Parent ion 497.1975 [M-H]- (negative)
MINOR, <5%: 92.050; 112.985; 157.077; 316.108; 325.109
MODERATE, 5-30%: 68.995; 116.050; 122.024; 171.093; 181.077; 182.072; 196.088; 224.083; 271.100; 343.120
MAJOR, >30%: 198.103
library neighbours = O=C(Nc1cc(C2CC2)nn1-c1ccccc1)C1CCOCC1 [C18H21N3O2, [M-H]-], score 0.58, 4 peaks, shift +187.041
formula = C32H26N4O2
rdbe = 22
name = Conivaptan
smiles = Cc1nc2c([nH]1)CCN(C(=O)c1ccc(NC(=O)c3ccccc3-c3ccccc3)cc1)c1ccccc1-2
instrument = Orbitrap ID-X
collision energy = 60% (normalized)
